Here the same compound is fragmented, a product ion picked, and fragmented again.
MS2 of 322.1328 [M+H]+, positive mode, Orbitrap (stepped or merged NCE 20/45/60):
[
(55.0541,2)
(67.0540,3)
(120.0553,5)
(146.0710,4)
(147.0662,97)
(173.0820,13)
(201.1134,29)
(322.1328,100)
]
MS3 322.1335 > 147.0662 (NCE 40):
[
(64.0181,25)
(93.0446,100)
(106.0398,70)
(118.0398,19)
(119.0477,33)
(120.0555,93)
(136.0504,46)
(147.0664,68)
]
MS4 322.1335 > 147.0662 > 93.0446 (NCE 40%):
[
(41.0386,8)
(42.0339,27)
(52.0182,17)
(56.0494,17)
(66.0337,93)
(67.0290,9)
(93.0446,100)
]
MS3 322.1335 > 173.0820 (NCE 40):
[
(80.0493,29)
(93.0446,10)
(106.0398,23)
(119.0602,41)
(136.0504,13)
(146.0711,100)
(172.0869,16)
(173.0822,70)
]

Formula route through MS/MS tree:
C14H20N5O2S+ -(C7H13NO2S)-> C7H7N4+ -(C2H2N2)-> C5H5N2+
C14H20N5O2S+ -(C5H11NO2S)-> C9H9N4+
Deduce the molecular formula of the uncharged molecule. C14H19N5O2S. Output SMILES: c1cn2nccc2c(N2CCC(NS(=O)(=O)C3CC3)CC2)n1.
